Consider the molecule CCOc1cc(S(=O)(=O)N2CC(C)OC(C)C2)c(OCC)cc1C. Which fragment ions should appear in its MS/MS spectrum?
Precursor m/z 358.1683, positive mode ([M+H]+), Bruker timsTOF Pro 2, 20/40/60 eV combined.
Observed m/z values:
136.052 24
139.039 38
151.076 100 C9H11O2+
171.012 24
179.107 51 C11H15O2+
199.043 45 C9H11O3S+
243.069 25 C11H15O4S+
358.169 67 C17H28NO5S+
CCS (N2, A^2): 183.4
